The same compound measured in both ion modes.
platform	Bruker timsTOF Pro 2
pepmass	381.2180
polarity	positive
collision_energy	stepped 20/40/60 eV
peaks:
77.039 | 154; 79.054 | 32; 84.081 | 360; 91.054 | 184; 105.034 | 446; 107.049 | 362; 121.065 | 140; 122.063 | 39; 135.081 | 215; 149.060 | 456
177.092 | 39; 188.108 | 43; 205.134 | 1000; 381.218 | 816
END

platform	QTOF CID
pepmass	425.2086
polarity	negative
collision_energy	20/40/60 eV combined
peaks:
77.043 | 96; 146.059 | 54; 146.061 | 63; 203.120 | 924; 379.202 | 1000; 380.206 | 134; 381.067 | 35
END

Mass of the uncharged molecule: 380.2107 from 381.2180 as [M+H]+, 380.2104 from 425.2086 as [M+HCOO]-.
{"formula": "C23H28N2O3", "fragments": "from the [M+H]+ precursor, 205.134 C12H17N2O+, 149.060 C9H9O2+, 107.049 C7H7O+, 105.034 C7H5O+, 84.081 C5H10N+", "smiles": "CCOc1ccccc1CCC(=O)N1CCC(NC(=O)c2ccccc2)CC1"}
